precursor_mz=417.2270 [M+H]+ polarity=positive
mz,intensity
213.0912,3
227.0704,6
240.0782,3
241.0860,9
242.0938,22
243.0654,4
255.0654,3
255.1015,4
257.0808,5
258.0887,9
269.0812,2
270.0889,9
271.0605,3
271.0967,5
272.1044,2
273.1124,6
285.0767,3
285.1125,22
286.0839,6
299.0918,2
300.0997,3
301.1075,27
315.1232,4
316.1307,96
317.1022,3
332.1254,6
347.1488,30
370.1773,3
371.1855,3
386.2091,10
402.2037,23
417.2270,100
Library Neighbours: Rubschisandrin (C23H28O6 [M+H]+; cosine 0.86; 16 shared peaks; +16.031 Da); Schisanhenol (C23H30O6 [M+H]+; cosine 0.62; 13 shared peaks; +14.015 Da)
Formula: C24H32O6
Neutral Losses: CH3 (a methyl radical) to 402.2037
Class: Phenylpropanoids and polyketides > Tannins > Hydrolyzable tannins
Np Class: Shikimates and Phenylpropanoids > Lignans > Dibenzocyclooctadienes lignans
Groups: methoxy; benzene ring
Name: schisandrin A
Smiles: c1c2c(c(OC)c(OC)c1OC)-c1c(cc(OC)c(OC)c1OC)CC(C)C(C)C2
Main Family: Schisandraceae
Instrument: Orbitrap ID-X
Collision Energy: merged NCE 20/30/60
